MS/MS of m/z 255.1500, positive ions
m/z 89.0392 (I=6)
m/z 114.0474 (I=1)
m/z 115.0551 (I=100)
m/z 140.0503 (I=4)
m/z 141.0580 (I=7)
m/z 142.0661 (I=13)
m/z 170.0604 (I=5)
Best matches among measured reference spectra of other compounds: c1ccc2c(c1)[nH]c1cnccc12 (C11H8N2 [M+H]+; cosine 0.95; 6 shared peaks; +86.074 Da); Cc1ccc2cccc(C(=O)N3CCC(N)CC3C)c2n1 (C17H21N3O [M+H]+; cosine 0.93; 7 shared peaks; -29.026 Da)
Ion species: [M+H]+
Best-fit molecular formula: C16H18N2O
Main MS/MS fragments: 170.0604 C11H8NO+, 142.0661 C10H8N+, 141.0580 C10H7N+, 140.0503 C10H6N+
Canonical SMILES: CCC1CN(C(=O)c2c[nH]cc2-c2ccccc2)C1
MS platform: Bruker timsTOF Pro 2
Energy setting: 60 eV
CCS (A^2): 159.9
